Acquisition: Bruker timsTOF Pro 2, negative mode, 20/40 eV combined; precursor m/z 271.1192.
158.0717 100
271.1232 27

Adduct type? [M-H]-
What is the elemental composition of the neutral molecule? C14H16N4O2
Annotation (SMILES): Cn1cc(C(=O)NC2CCC2O)c(-c2cccnc2)n1
